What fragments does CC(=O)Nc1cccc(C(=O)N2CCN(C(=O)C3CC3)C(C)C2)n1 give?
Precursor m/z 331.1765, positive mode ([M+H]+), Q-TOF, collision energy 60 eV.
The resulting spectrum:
{"mz": [66.033, 69.034, 84.081, 93.045, 120.056, 121.040, 147.055, 164.082, 188.083],
 "abundance": [6, 5, 2, 100, 22, 8, 7, 17, 4],
 "ann": ["C4H4N+", "C4H5O+", "C5H10N+", "C5H5N2+", "C6H6N3+", "C6H5N2O+", "C8H7N2O+", "C8H10N3O+", "C10H10N3O+"]}
Collision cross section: 173.2
